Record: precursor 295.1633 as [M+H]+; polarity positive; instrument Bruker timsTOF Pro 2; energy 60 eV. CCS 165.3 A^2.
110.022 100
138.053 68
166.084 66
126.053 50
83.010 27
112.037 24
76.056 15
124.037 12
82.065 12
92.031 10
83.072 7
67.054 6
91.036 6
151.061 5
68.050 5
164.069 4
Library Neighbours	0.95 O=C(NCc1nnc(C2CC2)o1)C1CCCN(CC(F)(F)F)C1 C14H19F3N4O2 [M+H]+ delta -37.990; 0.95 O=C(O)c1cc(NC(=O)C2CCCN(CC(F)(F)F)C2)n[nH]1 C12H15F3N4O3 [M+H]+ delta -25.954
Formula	C13H21F3N2O2
Fragments	166.084 C7H11F3N+, 138.053 C5H7F3N+, 126.053 C4H7F3N+, 124.037 C4H5F3N+, 112.037 C3H5F3N+, 110.022 C3H3F3N+, 83.010 C2H2F3+, 82.065 C5H8N+
Smiles	CC1(O)CC(NC(=O)C2CCCN(CC(F)(F)F)C2)C1
